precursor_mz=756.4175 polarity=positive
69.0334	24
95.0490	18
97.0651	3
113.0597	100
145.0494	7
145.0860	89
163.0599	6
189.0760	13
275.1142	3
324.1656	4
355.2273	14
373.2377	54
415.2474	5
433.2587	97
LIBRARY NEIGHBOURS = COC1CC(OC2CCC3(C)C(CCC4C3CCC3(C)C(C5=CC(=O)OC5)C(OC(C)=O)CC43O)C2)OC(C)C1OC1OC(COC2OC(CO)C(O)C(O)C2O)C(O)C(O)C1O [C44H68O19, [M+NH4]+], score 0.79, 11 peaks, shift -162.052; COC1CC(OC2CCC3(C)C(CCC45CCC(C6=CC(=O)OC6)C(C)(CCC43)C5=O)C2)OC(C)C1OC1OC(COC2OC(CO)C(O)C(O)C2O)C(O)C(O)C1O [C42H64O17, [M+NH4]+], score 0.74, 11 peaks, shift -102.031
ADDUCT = [M+NH4]+
FORMULA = C38H58O14
CLASS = Steroids and steroid derivatives / Steroid lactones
NP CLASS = Terpenoids; Steroids; Cardenolides
GROUPS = ester; lactone; alcohol; methoxy; glycoside; steroid-type tetracycle
SMILES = COC1CC(OC2CCC3(C)C(CCC4C3CCC3(C)C(C5=CC(=O)OC5)C(OC(C)=O)CC43O)C2)OC(C)C1OC1OC(CO)C(O)C(O)C1O
NAME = Urechitoxin
REPORTED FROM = Pentalinon luteum, Nerium oleander
INSTRUMENT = Orbitrap ID-X
COLLISION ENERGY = NCE 15
